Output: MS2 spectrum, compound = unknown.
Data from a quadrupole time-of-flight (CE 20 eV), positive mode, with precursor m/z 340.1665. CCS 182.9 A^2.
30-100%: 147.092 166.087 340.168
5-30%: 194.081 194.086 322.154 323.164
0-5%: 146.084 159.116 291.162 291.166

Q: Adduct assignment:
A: [M+H]+
Q: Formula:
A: C19H21N3O3
Q: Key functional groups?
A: amide; imide; benzene ring; indole
Q: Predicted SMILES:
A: Cc1cc2cc(NC(=O)CN3C(=O)C4CCCCC4C3=O)ccc2[nH]1
